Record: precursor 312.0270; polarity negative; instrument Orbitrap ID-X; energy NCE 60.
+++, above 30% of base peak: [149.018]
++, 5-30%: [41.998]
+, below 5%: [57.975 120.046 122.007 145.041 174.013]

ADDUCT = [M-H]-
FORMULA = C15H11N3OS2
RDBE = 12
SMILES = O=C(NC(=S)Nc1nc2ccccc2s1)c1ccccc1
NAME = N-(1,3-benzothiazol-2-yl)-N'-benzoylthiourea
